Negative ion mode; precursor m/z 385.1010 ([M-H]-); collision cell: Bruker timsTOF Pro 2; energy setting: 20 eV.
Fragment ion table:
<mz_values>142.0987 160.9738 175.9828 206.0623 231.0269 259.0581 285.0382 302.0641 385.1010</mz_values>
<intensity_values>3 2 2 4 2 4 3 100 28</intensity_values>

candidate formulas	C15H22N4O4S2 (+0.1 ppm), C23H15F5 (-2.9 ppm), C22H23ClO2S (-6.4 ppm), C18H16ClFN6O (+6.4 ppm), C8H22ClF3N8S2 (+8.6 ppm); 163 CHNOPSFCl formulas within 10 ppm
formula	C15H22N4O4S2
rdbe	7
smiles	Cc1ccc(S(=O)(=O)N2CCN(CC(=O)NC(=O)NC3CC3)CC2)s1
